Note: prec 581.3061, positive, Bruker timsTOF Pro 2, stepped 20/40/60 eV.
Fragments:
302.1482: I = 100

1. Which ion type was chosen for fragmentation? [2M+Na]+
2. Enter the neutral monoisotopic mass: 279.1583
3. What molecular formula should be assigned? C14H21N3O3
4. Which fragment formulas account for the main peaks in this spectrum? 302.1482 C14H21N3NaO3+
